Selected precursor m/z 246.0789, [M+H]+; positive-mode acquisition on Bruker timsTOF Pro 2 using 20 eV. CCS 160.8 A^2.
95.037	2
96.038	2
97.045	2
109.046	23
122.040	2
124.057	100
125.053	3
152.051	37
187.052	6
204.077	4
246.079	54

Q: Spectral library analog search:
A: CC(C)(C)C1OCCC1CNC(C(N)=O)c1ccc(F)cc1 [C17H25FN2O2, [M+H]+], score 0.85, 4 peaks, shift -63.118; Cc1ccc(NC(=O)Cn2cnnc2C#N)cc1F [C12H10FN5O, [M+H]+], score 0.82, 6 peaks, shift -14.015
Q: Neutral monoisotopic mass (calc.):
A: 245.0713
Q: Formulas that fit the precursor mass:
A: C11H8FN5O (+1.4 ppm), C7H16FNO5S (-6.9 ppm), C8H14F3NO2S (+7.7 ppm), C6H17ClN3O3P (+8.2 ppm), C12H17Cl2N (-8.9 ppm); 19 CHNOPSFCl formulas within 10 ppm
Q: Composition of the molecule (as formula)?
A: C11H8FN5O
Q: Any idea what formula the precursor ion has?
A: C11H9FN5O+
Q: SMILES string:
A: N#Cc1nncn1CC(=O)Nc1ccc(F)cc1
Q: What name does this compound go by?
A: 2-(3-cyano-4H-1,2,4-triazol-4-yl)-N-(4-fluorophenyl)acetamide
